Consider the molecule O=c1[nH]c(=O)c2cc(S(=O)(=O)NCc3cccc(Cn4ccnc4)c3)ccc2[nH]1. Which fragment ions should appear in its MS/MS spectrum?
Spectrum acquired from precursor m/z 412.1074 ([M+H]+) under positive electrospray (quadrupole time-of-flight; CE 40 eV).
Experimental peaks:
118.065 17
165.070 12
171.092 40
180.081 26
194.097 30
208.076 96
220.076 18
222.091 15
237.103 18
251.082 65
263.082 32
265.097 100
278.092 39
280.108 44
315.043 29
344.070 89
Collision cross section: 188.6
